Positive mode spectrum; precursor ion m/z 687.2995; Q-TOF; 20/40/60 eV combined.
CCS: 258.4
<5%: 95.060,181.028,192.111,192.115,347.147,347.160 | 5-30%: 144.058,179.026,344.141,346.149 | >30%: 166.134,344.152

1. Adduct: [2M+H]+
2. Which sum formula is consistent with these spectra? C19H22ClN3O
3. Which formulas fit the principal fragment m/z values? 344.152 C19H23ClN3O+, 179.026 C10H8ClO+, 166.134 C9H16N3+
4. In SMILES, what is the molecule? Cn1cc(CC2CCN(C(=O)C3CC3c3cccc(Cl)c3)C2)cn1
5. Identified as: 4-({1-[2-(3-chlorophenyl)cyclopropanecarbonyl]pyrrolidin-3-yl}methyl)-1-methyl-1H-pyrazole
